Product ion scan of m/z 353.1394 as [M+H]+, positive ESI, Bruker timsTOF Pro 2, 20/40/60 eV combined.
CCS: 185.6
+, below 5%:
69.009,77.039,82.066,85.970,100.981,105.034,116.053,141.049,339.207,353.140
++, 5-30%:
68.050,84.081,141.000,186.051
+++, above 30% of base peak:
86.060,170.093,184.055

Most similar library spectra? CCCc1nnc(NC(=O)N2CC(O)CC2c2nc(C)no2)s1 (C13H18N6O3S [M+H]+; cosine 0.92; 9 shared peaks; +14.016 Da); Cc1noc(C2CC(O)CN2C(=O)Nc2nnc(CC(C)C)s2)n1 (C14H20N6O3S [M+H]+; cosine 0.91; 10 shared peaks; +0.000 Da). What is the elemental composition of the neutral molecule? C14H20N6O3S. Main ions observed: 184.055 C7H10N3OS+; 170.093 C7H12N3O2+; 86.060 C4H8NO+. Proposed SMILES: CCCCc1nnc(NC(=O)N2CC(O)CC2c2nc(C)no2)s1.
